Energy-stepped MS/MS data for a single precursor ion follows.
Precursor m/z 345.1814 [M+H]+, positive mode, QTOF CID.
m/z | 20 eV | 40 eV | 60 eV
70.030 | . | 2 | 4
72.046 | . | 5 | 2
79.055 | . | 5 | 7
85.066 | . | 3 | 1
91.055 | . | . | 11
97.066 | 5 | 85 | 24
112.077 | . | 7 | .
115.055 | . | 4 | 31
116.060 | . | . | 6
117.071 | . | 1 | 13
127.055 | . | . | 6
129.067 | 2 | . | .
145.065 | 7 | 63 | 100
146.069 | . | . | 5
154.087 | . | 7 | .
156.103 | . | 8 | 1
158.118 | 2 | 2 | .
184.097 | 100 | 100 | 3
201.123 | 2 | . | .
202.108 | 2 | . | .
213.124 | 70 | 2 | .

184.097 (C9H14NO3+) dominates at low energy and 145.065 (C10H9O+) at high energy.
Q: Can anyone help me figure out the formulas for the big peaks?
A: 213.124 C10H17N2O3+, 184.097 C9H14NO3+, 145.065 C10H9O+, 117.071 C9H9+, 115.055 C9H7+, 97.066 C6H9O+, 91.055 C7H7+
Q: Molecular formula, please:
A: C19H24N2O4
Q: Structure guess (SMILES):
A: c1(CNC(=O)N2CCOC3(CCCOC3)C2)c(C)oc2ccccc12
